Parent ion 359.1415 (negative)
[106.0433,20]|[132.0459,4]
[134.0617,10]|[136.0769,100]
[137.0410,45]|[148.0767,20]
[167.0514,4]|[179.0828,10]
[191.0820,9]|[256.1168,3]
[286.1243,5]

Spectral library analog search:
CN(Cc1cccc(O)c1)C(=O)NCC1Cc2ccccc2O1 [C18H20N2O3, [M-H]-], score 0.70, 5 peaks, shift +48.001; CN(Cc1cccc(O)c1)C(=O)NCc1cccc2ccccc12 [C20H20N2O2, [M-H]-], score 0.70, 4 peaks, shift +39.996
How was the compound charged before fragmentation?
[M-H]-
Which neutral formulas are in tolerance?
C19H21FN2O4 (+0.7 ppm), C21H25ClO3 (-1.2 ppm), C22H20N2O3 (+3.8 ppm), C17H29ClN2S2 (+7.5 ppm); 86 CHNOPSFCl formulas within 10 ppm
Composition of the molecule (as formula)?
C19H21FN2O4
Major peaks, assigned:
148.0767 C9H10NO-; 137.0410 C8H6FO-; 136.0769 C8H10NO-
How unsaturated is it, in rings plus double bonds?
10
In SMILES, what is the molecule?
CN(Cc1cccc(O)c1)C(=O)NCCc1cc(F)cc2c1OCOC2
Instrument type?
Bruker timsTOF Pro 2
Collision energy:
40 eV
CCS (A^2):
174.9
